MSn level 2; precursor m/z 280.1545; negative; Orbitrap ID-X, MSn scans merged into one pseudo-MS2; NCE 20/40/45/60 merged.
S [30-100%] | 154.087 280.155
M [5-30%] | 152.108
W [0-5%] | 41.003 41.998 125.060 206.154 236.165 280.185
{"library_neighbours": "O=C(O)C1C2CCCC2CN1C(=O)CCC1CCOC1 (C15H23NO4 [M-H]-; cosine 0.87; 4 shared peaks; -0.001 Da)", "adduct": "[M-H]-", "candidate_formulas": "C10H24ClN5O2 (-0.3 ppm), C8H20FN7O3 (+2.2 ppm), C15H23NO4 (-3.3 ppm); 6 CHNOPSFCl formulas within 5 ppm", "formula": "C15H23NO4", "fragments": "154.087 C8H12NO2-, 152.108 C9H14NO-, 125.060 C7H9O2-, 41.003 C2HO-", "smiles": "O=C(O)C1CC12CCN(C(=O)CCC1CCCO1)CC2"}
